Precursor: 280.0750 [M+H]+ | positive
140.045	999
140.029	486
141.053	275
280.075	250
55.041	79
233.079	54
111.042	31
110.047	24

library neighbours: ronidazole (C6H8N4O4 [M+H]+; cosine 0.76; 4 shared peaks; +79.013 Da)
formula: C12H13N3O3S
fragments: 233.079 C11H11N3O3+, 141.053 C5H7N3O2+, 140.045 C5H6N3O2+, 140.029 C7H8OS+, 111.042 C4H5N3O+
name: Fexinidazole
smiles: CSc1ccc(OCc2ncc([N+](=O)[O-])n2C)cc1
instrument: Orbitrap ID-X
collision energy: NCE 20
